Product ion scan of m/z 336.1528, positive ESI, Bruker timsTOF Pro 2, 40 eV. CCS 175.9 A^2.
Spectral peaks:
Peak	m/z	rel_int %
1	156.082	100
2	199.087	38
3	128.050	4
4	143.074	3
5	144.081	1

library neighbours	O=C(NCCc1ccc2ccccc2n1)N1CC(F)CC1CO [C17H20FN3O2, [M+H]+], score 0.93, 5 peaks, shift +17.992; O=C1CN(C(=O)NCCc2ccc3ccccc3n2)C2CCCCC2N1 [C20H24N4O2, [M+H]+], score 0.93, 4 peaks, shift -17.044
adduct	[M+H]+
neutral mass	335.1445
formula	C17H19F2N3O2
smiles	O=C(NCCc1ccc2ccccc2n1)N1CC(F)(F)CC1CO
